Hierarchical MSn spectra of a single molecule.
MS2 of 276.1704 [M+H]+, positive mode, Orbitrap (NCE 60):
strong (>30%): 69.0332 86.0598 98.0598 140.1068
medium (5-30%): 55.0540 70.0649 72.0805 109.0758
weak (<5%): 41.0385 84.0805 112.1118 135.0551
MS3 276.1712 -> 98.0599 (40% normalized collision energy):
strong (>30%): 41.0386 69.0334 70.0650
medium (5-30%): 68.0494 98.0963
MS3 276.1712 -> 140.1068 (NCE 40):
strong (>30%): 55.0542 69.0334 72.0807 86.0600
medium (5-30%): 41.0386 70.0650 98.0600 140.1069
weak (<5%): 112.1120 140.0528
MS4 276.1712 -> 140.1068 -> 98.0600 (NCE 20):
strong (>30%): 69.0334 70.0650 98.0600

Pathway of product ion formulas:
C15H22N3O2+ -(C10H14N2O)-> C5H8NO+
C15H22N3O2+ -(C7H8N2O)-> C8H14NO+ -(C3H6)-> C5H8NO+
Assigned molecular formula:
C15H21N3O2
Which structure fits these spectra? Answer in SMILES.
Cc1ccncc1NC(=O)C(C(C)C)N1CCCC1=O
